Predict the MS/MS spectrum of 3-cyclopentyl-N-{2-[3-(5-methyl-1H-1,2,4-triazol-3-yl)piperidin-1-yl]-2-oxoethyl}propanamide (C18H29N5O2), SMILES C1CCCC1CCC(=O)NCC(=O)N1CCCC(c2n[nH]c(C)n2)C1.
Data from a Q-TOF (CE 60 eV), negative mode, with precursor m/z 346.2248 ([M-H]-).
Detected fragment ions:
165.115 | 1000; 163.098 | 83
136.087 | 42; 135.079 | 24
121.064 | 31; 108.057 | 77
96.057 | 440; 95.049 | 73
Ion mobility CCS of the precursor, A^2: 187.1
